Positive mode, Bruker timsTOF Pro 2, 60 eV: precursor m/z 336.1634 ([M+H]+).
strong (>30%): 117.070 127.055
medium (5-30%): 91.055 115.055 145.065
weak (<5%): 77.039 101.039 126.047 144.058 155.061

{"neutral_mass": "335.1555", "formula": "C18H25NO3S", "smiles": "CC(C)c1ccc(C2CC2C(=O)NCC2CCS(=O)(=O)C2)cc1"}
